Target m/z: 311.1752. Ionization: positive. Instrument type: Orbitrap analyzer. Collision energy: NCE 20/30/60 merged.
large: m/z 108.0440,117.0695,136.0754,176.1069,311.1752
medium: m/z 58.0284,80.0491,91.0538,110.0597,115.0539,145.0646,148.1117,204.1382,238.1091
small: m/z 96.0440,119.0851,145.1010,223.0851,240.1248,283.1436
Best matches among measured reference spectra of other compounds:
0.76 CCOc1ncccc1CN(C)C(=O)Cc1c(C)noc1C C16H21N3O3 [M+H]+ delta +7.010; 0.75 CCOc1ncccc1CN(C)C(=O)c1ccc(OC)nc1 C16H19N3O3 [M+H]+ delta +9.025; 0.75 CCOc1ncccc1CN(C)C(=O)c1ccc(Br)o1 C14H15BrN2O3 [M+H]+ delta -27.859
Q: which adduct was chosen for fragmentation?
[M+H]+
Which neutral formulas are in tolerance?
C19H22N2O2 (-0.7 ppm), C10H24FN6O2P (-1.0 ppm), C14H25F3N2S (-3.6 ppm), C13H28Cl2N4 (-3.8 ppm); 13 CHNOPSFCl formulas within 5 ppm
State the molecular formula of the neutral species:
C19H22N2O2
Which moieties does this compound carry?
amide, benzene ring, pyridine
Name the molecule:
N-[(2-ETHOXYPYRIDIN-3-YL)METHYL]-N-METHYL-1-PHENYLCYCLOPROPANE-1-CARBOXAMIDE
Molecular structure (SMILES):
CCOc1ncccc1CN(C)C(=O)C1(c2ccccc2)CC1
